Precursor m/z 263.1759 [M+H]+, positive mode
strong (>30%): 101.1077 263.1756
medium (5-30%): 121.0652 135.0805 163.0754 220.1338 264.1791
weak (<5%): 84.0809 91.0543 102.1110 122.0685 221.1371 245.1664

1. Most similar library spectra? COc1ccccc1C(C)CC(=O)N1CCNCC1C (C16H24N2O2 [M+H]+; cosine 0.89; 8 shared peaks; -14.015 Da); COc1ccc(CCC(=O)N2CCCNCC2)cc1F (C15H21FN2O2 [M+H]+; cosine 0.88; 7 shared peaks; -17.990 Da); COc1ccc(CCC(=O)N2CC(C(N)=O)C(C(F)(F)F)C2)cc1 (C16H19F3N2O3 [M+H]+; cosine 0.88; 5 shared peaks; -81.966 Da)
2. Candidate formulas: C15H22N2O2 (+1.9 ppm), C12H23FN2O3 (-2.5 ppm), C10H23ClN6 (+5.2 ppm), C8H19FN8O (+7.8 ppm); 7 CHNOPSFCl formulas within 10 ppm
3. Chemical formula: C15H22N2O2
4. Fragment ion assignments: 220.1338 C13H18NO2+; 121.0652 C8H9O+; 101.1077 C5H13N2+
5. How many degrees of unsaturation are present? 6
6. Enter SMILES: COc1ccccc1CCC(=O)N1CCCNCC1
7. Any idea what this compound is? 1-(1,4-diazepan-1-yl)-3-(2-methoxyphenyl)propan-1-one
8. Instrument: Bruker timsTOF Pro 2
9. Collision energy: 20 eV
10. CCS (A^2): 156.2
